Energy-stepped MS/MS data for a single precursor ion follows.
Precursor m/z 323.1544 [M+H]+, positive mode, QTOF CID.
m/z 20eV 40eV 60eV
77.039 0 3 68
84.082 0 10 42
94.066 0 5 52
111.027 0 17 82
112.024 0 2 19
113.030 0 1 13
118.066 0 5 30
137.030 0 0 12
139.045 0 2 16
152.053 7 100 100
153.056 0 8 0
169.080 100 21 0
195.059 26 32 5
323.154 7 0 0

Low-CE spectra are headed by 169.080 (C8H13N2S+); high-CE spectra are headed by 152.053 (C8H10NS+).
Question: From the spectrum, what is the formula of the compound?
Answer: C15H22N4O2S
Question: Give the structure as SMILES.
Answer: Cc1nc(C2CCCN2C(=O)NC2C(=O)NCCC2C)cs1
